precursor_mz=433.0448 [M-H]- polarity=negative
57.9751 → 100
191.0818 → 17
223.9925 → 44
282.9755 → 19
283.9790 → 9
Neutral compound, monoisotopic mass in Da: 434.0519. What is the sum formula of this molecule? C18H15FN4O4S2. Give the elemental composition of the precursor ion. C18H14FN4O4S2-. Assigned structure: COc1ccc(CN(c2ncns2)S(=O)(=O)c2ccc(F)c(C#N)c2)c(OC)c1. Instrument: Orbitrap ID-X. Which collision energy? 20% (normalized).
